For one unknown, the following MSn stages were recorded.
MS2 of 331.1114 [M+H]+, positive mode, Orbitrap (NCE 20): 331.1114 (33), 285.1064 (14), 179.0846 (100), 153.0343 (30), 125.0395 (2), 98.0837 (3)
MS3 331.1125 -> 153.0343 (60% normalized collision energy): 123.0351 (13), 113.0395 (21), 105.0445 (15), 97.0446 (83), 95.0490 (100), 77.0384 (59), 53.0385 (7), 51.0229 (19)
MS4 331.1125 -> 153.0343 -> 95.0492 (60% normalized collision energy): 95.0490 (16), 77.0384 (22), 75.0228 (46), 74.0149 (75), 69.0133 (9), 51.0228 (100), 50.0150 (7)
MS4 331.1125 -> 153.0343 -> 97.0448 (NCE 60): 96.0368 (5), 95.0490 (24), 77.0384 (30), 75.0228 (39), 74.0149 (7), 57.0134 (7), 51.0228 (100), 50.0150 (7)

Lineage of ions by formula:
C14H20FN2O4S+ -(C6H14N2O2S)-> C8H6FO2+ -(C2O2)-> C6H6F+
- Give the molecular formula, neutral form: C14H19FN2O4S
- Structure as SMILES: CS(=O)(=O)N1CCCN(C(C(=O)O)c2ccc(F)cc2)CC1
